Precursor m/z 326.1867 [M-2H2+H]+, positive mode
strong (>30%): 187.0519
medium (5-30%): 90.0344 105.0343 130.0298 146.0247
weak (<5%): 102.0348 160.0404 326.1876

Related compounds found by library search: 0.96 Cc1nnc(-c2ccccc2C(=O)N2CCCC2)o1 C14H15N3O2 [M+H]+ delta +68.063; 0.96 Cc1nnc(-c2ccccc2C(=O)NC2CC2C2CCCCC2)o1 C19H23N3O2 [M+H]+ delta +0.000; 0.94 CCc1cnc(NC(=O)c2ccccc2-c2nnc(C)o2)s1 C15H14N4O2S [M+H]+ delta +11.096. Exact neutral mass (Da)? 329.2103. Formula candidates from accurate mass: C12H27N9S (-0.9 ppm), C19H27N3O2 (+1.2 ppm), C18H32ClNO2 (-4.4 ppm), C17H26F3N3 (+8.6 ppm); 20 CHNOPSFCl formulas within 10 ppm. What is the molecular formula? C19H27N3O2. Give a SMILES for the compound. c1c(OC)ccc2[nH]cc(CC(=O)N3CC(CC)C(N(C)C)C3)c12. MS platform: Bruker timsTOF Pro 2. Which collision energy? stepped 20/40/60 eV. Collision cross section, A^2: 260.1.
